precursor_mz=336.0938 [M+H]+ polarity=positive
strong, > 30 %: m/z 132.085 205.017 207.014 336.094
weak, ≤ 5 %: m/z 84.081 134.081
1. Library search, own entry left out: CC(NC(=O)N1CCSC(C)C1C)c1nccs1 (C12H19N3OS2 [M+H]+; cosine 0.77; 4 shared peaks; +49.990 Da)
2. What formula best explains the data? C16H18ClN3OS
3. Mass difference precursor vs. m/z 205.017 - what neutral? C6H13NS
4. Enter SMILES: CSCC1CCN(C(=O)c2c[nH]nc2-c2ccccc2Cl)C1
5. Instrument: Bruker timsTOF Pro 2
6. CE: 20 eV
7. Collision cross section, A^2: 175.2
